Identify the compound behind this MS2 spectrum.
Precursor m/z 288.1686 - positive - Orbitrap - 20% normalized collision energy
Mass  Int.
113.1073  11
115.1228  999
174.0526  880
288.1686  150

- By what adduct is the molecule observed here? [M+H]+
- State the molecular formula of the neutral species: C14H20F3N3
- Structure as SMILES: CCN1CCN(Cc2ccc(N)cc2C(F)(F)F)CC1
